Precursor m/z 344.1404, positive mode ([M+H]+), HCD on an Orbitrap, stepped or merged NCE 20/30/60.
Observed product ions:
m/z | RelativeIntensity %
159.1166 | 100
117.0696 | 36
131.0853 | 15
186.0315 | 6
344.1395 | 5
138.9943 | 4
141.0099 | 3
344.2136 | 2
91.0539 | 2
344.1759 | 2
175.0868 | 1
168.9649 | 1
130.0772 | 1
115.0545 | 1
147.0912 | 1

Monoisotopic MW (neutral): 343.1339
Precursor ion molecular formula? C20H23ClNO2+
Which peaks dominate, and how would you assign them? 186.0315 C8H9ClNO2+; 159.1166 C12H15+; 138.9943 C7H4ClO+; 131.0853 C10H11+; 117.0696 C9H9+
Which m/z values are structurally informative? 91.0539 = benzyl/tropylium
Anyone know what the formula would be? C20H22ClNO2
Degrees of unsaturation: 10
Q: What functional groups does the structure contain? amide; benzene ring; aryl chloride
Best-matching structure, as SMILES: c12ccc(C(C)NC(=O)COc3ccc(Cl)cc3)cc1CCCC2
